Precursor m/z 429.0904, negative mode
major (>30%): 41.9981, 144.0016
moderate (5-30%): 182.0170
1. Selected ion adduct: [M+Cl]-
2. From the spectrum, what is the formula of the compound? C18H20ClFN4O3
3. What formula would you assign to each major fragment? 182.0170 C9H6ClFN-; 144.0016 C6H4ClFN-; 41.9981 CNO-
4. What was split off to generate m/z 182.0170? C9H14ClN3O3
5. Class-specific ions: 41.9981 = cyanate
6. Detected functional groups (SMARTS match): lactam, urea, benzene ring, aryl fluoride, aryl chloride
7. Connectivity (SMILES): O=C(NC1CC(=O)N(C2CC2)C1)NC1CCN(c2ccc(F)c(Cl)c2)C1=O
8. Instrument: Orbitrap ID-X
9. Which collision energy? NCE 60
